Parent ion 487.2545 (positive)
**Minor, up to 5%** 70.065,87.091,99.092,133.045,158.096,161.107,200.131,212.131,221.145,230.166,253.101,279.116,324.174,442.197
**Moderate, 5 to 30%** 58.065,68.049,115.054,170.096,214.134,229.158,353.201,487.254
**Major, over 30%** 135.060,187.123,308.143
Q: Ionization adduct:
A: [M+H]+
Q: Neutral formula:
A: C26H35FN4O2S
Q: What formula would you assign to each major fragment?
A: 214.134 C13H16N3+, 187.123 C12H15N2+, 170.096 C12H12N+, 135.060 C9H8F+, 115.054 C9H7+, 87.091 C4H11N2+, 68.049 C4H6N+, 58.065 C3H8N+
Q: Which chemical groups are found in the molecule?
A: tertiary amine; aniline nitrogen; sulfonamide; benzene ring; piperazine; pyrrolidine; aryl fluoride
Q: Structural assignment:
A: CN(C)C1CN(C2CCc3cccc(F)c32)CC1c1ccc(N2CCN(S(C)(=O)=O)CC2)cc1
Q: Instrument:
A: Orbitrap ID-X
Q: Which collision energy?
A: merged NCE 20/30/60
